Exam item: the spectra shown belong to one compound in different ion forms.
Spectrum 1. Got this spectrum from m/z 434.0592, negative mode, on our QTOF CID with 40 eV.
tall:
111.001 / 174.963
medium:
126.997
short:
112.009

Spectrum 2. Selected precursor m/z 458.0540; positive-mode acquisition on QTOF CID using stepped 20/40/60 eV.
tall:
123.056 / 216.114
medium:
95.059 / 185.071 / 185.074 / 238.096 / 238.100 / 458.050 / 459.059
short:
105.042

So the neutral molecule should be 435.0665 from 434.0592 as [M-H]-; 435.0648 from 458.0540 as [M+Na]+.
FORMULA	C19H18ClN3O5S
FRAGMENTS	from the [M-H]- precursor, 174.963 C6H4ClO2S-; 111.001 C6H4Cl-
SMILES	Cc1c(N(C)S(=O)(=O)c2ccc(Cl)c(C(=O)O)c2)c(=O)n(-c2ccccc2)n1C
NAME	2-chloro-5-[(1,5-dimethyl-3-oxo-2-phenyl-2,3-dihydro-1H-pyrazol-4-yl)(methyl)sulfamoyl]benzoic acid
